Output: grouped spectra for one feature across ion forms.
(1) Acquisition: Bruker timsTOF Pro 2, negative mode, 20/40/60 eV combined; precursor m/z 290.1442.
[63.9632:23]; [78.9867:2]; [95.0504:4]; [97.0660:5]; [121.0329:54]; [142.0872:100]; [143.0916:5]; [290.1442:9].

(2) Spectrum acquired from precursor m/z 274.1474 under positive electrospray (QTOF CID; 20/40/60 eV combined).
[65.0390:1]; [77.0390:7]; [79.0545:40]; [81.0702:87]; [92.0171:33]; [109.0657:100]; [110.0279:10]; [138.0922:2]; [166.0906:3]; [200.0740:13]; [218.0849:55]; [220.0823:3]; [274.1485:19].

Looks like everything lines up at 291.1515 from 290.1442 as [M-H]-, 291.1507 from 274.1474 as [M+H-H2O]+ neutral.
Formula	C13H25NO4S
Fragments	from the [M+H-H2O]+ precursor, 218.0849 C9H16NO3S+, 109.0657 C7H9O+, 92.0171 C2H6NOS+, 81.0702 C6H9+, 79.0545 C6H7+
Smiles	CC(C)(C)S(=O)(=O)CCNC(=O)C1(O)CCCCC1
